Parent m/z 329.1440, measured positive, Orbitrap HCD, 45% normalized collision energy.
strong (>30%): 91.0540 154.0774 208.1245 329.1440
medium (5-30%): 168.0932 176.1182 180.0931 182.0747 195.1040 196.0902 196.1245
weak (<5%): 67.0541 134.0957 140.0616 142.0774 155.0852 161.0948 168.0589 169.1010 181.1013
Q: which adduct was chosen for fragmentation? [M+H]+
Formula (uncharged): C14H21FN4O2S
Major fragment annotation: 208.1245 C11H15FN3+, 196.1245 C10H15FN3+, 195.1040 C9H12FN4+, 180.0931 C9H11FN3+, 176.1182 C10H14N3+, 168.0932 C8H11FN3+, 154.0774 C7H9FN3+, 142.0774 C6H9FN3+
Molecular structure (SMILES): C(C)c1ncnc(N2CCC(NS(=O)(=O)C3CC3)CC2)c1F
